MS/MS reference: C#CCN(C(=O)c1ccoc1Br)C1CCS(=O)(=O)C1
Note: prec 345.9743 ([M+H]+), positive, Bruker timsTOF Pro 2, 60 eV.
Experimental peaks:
strong (>30%): 106.913 172.924
medium (5-30%): 116.935 130.913
Ion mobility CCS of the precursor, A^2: 161.8
